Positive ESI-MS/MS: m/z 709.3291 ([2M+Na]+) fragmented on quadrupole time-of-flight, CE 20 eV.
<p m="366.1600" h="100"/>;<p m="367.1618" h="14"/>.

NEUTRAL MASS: 343.1696
FORMULA: C19H22FN3O2
PRECURSOR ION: C38H44F2N6NaO4+
